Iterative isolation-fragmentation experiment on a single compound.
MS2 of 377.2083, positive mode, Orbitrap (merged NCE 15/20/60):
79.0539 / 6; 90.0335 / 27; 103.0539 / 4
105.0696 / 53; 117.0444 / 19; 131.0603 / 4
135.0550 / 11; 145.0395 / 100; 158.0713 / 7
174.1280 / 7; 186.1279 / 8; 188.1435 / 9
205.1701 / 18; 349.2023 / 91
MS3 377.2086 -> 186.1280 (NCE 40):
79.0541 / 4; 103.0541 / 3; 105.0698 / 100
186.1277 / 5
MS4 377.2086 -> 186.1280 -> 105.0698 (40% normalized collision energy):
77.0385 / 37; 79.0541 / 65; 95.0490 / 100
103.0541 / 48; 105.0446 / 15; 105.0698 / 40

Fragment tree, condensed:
C21H25N6O+ -(C8H9N5O)-> C13H16N+ -(C5H7N)-> C8H9+
adduct	[M+H]+
formula	C21H24N6O
smiles	O=C(NCC1CCN(CCc2ccccc2)C1)c1ccc(-n2cnnn2)cc1
